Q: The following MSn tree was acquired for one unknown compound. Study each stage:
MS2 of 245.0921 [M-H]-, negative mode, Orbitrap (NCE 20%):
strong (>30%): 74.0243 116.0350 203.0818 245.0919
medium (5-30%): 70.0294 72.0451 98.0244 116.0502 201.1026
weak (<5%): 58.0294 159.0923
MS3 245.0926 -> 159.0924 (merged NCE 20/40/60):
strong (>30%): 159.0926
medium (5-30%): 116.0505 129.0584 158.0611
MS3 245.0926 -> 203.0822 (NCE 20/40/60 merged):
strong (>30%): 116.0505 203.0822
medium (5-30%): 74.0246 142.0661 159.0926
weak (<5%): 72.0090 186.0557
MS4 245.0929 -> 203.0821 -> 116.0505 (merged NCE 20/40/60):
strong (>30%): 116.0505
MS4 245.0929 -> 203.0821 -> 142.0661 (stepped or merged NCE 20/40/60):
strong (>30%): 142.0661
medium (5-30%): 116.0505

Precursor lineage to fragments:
C13H13N2O3- -(C3H2O3)-> C10H11N2-
C13H13N2O3- -(C2H2O)-> C11H11N2O2- -(C3H5NO2)-> C8H6N-
C13H13N2O3- -(C2H2O)-> C11H11N2O2- -(CH3NO2)-> C10H8N-
Composition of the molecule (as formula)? C13H14N2O3. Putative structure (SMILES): CC(=O)NC(Cc1c[nH]c2ccccc12)C(=O)O. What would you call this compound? N-Acetyl-DL-tryptophan.
